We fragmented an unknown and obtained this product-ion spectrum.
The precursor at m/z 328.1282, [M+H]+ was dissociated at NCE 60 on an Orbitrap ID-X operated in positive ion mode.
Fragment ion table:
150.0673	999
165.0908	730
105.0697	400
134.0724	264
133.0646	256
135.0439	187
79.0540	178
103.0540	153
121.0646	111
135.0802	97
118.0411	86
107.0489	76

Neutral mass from [M+H]+: 328.1282 - 1.0073 = 327.1209 Da.
Accurate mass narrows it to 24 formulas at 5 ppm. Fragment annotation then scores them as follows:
C11H18N7O3P +0.2 ppm, 100%
C12H18ClN7O2 -0.4 ppm, 100%
C17H17N3O4 -3.0 ppm, 100%
Tie-break: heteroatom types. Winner C17H17N3O4 (-3.0 ppm, RDBE 11); runner-up C11H18N7O3P needs more element kinds.
Here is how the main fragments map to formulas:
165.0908 C10H13O2+, loss of C7H5N3O2
150.0673 C9H10O2+, loss of C8H8N3O2
135.0439 C8H7O2+, loss of C9H11N3O2
133.0646 C9H9O+, loss of C8H9N3O3
105.0697 C8H9+, loss of C9H9N3O4
Each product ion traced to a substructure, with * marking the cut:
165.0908 *CCc1ccc(OC)c(OC)c1
150.0673 *Cc1ccc(OC)c(OC)c1
135.0439 *c1ccc(OC)c(OC)c1
So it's COc1ccc(CCn2c(=O)[nH]c3cccnc3c2=O)cc1OC, which fits C17H17N3O4.
